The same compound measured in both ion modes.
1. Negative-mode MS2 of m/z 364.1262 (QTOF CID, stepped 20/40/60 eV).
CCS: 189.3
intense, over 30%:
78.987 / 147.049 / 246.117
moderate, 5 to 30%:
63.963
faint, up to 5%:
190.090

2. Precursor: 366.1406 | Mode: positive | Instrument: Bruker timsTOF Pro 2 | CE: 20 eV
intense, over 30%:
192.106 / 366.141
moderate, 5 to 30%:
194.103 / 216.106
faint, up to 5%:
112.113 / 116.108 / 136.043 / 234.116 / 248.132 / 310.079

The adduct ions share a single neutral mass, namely 365.1335 from 364.1262 as [M-H]-; 365.1333 from 366.1406 as [M+H]+.
{"formula": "C15H27NO5S2", "fragments": "from the [M+H]+ precursor, 216.106 C10H18NO2S+, 192.106 C8H18NO2S+", "smiles": "CCCCN(C(=O)CS(=O)(=O)C1CCCC1)C1CCS(=O)(=O)C1"}
